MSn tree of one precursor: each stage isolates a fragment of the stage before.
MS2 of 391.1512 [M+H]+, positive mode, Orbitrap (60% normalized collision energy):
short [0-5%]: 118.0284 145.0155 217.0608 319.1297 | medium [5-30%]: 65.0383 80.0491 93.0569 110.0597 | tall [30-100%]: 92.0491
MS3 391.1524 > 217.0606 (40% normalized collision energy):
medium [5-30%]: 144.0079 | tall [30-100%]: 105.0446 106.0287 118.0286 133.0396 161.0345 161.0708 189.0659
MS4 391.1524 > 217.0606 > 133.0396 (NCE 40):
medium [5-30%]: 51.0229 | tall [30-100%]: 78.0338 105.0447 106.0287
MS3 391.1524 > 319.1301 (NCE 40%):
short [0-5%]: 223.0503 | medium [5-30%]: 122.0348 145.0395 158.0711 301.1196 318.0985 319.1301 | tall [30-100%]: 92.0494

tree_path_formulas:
C20H19N6O3+ -(C9H10N4)-> C11H9N2O3+ -(C4H4O2)-> C7H5N2O+
C20H19N6O3+ -(C3H4O2)-> C17H15N6O+
1. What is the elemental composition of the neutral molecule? C20H18N6O3
2. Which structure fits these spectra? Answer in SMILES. c1(Cn2cc(NC(=O)c3ccc4c(=O)n(CC)c(=O)[nH]c4c3)cn2)cccnc1
